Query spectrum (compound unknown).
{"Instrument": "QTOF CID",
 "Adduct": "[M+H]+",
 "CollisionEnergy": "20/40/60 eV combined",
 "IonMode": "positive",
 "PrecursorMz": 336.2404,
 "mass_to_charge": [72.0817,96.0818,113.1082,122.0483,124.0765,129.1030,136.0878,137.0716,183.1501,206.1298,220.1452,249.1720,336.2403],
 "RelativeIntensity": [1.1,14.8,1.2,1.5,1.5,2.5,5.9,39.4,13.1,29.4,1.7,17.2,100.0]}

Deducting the [M+H]+ adduct from the precursor gives 336.2404 - 1.0073 = 335.2331 Da.
Formula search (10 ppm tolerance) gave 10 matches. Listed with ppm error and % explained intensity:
C14H30FN5O3 -0.4 ppm, 100%
C17H29N5O2 +3.0 ppm, 100%
C12H30ClN9 +5.5 ppm, 82%
Result: C17H29N5O2 (+3.0 ppm, RDBE 6). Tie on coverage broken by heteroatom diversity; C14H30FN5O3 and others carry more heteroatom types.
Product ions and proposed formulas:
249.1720 C13H21N4O+, loss of C4H9NO
206.1298 C11H16N3O+, loss of C6H14N2O
183.1501 C10H19N2O+, loss of C7H11N3O
137.0716 C7H9N2O+, loss of C10H21N3O
136.0878 C7H10N3+, loss of C10H20N2O2
96.0818 C6H10N+, loss of C11H20N4O2
Fragments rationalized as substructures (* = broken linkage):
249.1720 *CN1CCC(NC(=O)c2cc(C(C)C)[nH]n2)CC1
183.1501 *C1CCN(CC(=O)NCCC)CC1
137.0716 *C(=O)c1cc(C(C)C)[nH]n1
96.0818 *CN1CCC(*)CC1
The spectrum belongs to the C17H29N5O2 compound CCCNC(=O)CN1CCC(NC(=O)c2cc(C(C)C)[nH]n2)CC1.
